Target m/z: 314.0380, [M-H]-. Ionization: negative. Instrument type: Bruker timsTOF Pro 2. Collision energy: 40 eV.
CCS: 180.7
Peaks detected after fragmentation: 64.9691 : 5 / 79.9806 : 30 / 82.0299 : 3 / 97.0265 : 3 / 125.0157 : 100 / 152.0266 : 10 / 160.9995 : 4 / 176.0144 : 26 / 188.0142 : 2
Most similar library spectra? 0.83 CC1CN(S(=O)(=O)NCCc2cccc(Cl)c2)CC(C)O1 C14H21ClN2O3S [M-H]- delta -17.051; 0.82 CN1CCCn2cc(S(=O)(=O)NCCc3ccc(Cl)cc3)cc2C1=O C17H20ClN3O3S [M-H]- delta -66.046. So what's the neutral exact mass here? 315.0444. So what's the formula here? C12H14ClN3O3S. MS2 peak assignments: 152.0266 C8H7ClN-, 125.0157 C7H6Cl-, 79.9806 H2NO2S-, 64.9691 HO2S-. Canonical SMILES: Cc1onc(N)c1S(=O)(=O)NCCc1cccc(Cl)c1.
